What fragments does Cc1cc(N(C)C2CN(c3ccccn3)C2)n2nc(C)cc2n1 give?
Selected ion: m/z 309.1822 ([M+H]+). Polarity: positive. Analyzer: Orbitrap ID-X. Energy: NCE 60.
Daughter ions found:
78.0336 170 C5H4N+
96.0441 995
105.0445 185 C6H5N2+
131.0602 141 C8H7N2+
133.0758 999 C8H9N2+
162.1026 252 C9H12N3+
188.1184 106 C11H14N3+
215.1295 136 C12H15N4+
